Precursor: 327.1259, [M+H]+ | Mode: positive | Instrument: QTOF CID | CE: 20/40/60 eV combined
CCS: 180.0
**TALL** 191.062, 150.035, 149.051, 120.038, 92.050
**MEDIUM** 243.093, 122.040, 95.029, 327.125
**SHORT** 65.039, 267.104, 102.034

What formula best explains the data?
C17H15FN4O2
Molecular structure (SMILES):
Cc1cccc(C(=O)NC(c2noc(C)n2)c2ccccc2F)n1
Annotated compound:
N-[(2-fluorophenyl)(5-methyl-1,2,4-oxadiazol-3-yl)methyl]-6-methylpyridine-2-carboxamide
